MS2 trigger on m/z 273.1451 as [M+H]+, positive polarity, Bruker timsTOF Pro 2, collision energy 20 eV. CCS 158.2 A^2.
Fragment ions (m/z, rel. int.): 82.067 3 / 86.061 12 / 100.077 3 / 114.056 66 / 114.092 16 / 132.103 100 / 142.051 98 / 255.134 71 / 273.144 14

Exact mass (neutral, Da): 272.1372. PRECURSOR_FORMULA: C12H21N2O5+. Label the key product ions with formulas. 255.134 C12H19N2O4+, 142.051 C6H8NO3+, 132.103 C6H14NO2+, 114.092 C6H12NO+, 114.056 C5H8NO2+. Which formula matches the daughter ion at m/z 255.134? C12H19N2O4+. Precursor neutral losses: H2O (water) to 255.134. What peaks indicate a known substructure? 100.077 = methylene-morpholinium. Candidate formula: C12H20N2O5. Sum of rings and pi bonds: 4. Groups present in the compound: amide; lactam; alcohol; methoxy; morpholine; pyrrolidine. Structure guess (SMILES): COC1CC(CO)N(C(=O)CN2CCOCC2=O)C1. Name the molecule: 4-{2-[(2S,4R)-2-(hydroxymethyl)-4-methoxypyrrolidin-1-yl]-2-oxoethyl}morpholin-3-one.
